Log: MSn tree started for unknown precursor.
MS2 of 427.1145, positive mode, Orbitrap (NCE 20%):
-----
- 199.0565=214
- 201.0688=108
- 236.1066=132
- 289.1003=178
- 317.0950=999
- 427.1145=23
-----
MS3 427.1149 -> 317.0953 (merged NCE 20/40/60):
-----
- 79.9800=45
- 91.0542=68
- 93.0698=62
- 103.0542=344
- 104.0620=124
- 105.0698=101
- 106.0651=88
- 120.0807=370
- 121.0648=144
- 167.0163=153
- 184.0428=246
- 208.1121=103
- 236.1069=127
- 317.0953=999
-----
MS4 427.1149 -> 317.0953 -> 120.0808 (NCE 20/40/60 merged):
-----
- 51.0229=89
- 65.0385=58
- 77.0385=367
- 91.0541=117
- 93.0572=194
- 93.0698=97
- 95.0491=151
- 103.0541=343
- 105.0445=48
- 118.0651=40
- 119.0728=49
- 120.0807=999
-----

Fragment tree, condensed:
C22H23N2O3S2+ -(C6H6S)-> C16H17N2O3S+ -(C8H7NO3S)-> C8H10N+
1. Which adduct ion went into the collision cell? [M+H]+
2. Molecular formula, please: C22H22N2O3S2
3. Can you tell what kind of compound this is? Benzene and substituted derivatives / Benzenesulfonamides
4. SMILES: NS(=O)(=O)c1ccc(CCNC(=O)C(Sc2ccccc2)c2ccccc2)cc1
